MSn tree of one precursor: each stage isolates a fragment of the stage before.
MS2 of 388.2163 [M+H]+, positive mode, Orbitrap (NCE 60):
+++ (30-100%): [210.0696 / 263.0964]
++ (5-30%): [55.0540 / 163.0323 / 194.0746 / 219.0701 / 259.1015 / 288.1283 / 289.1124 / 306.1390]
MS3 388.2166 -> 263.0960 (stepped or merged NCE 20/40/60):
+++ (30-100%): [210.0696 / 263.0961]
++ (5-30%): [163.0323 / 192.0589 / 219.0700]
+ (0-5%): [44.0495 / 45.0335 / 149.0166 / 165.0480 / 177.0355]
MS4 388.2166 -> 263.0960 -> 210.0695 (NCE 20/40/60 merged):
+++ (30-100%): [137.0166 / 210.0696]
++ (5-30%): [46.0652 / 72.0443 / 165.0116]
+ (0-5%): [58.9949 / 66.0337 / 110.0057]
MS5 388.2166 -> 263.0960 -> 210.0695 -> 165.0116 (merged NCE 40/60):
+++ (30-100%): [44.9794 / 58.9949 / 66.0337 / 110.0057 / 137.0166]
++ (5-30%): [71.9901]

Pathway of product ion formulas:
C20H30N5OS+ -(C8H15N)-> C12H15N4OS+ -(C3H3N)-> C9H12N3OS+ -(C2H7N)-> C7H5N2OS+
Q: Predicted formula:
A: C20H29N5OS
Q: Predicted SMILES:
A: Cc1scc2nc(C(=O)N3CCN(C4CCCCC4)CC3)nc(N(C)C)c12
Q: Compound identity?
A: 2-(4-CYCLOHEXYLPIPERAZINE-1-CARBONYL)-N,N,5-TRIMETHYLTHIENO[3,4-D]PYRIMIDIN-4-AMINE
